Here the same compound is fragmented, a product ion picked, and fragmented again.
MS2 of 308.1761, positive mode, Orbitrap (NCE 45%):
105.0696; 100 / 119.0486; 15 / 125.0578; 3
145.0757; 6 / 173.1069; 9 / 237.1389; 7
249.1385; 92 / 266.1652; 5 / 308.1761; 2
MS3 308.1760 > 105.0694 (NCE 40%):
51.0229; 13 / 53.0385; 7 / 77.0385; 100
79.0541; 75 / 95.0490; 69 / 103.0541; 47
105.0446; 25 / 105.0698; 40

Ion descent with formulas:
C19H22N3O+ -(C11H13N3O)-> C8H9+
- Determine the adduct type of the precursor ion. [M+H]+
- Determine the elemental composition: C19H21N3O
- What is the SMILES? CC(=O)NCCc1nc2ccccc2n1CCc1ccccc1
